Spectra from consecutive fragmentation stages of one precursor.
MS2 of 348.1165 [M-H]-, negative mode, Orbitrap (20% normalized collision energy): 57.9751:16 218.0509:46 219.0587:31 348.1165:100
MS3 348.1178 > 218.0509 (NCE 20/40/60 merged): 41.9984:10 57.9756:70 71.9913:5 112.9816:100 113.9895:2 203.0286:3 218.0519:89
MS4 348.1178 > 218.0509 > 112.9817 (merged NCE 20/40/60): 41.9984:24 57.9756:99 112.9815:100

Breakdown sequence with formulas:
C20H18N3OS- -(C9H8N)-> C11H10N2OS- -(C8H9)-> C3HN2OS-
- Best-fit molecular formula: C20H19N3OS
- SMILES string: CC(c1ccccc1)N1C(=O)C(Cc2c[nH]c3ccccc23)NC1=S
